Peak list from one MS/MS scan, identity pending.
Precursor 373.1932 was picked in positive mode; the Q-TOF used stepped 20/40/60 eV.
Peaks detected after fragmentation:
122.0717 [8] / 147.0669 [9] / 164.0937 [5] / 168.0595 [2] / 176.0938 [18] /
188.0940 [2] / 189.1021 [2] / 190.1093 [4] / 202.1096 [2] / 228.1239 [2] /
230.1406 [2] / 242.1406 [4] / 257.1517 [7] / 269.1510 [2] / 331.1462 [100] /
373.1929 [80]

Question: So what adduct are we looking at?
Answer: [M+H]+
Question: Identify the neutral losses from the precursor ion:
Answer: C3H6 (propene) to 331.1462
Question: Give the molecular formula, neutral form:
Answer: C17H24N8S
Question: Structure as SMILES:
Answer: Cc1nc(Sc2nnc(C3CCNCC3)n2C(C)C)c2cnn(C)c2n1
